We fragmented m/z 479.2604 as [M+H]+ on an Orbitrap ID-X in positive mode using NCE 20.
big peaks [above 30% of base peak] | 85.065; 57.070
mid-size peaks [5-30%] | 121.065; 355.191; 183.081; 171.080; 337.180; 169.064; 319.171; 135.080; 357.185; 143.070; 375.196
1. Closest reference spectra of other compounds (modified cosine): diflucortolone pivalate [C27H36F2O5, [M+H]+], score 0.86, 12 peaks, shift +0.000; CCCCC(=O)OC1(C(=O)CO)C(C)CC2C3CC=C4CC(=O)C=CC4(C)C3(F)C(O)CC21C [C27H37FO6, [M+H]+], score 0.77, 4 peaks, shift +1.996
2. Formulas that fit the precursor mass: C27H36F2O5 (+0.1 ppm), C18H38F3N4O5P (-0.1 ppm), C25H39ClN4OS (-0.4 ppm), C22H42N2O5S2 (-0.8 ppm), C14H36ClFN10O5 (-2.4 ppm); 83 CHNOPSFCl formulas within 5 ppm
3. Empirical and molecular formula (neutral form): C27H36F2O5
4. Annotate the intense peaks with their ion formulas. 375.196 C22H28FO4+; 337.180 C22H25O3+; 319.171 C19H24FO3+; 183.081 C10H12FO2+; 135.080 C9H11O+; 121.065 C8H9O+; 85.065 C5H9O+; 57.070 C4H9+
5. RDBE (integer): 9
6. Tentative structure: C1=C2C(F)CC3C4CC(C)C(C(=O)COC(=O)CCCC)C4(C)CC(O)C3(F)C2(C)C=CC1=O
7. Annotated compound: diflucortolone valerate
